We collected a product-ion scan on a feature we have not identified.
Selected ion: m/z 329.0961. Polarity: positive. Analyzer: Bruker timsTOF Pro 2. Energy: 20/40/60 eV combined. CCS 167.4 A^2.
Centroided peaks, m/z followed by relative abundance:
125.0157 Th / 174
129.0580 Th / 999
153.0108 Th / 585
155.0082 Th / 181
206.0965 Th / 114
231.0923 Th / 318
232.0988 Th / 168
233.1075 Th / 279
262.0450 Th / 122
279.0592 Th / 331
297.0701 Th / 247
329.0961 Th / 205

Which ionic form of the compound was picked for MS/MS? [M+H]+
What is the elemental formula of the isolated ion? C17H17N2O3S+
Which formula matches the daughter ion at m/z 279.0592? C16H11N2OS+
Molecular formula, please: C17H16N2O3S
Putative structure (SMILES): COCc1cccc(NS(=O)(=O)c2cccc3ncccc23)c1
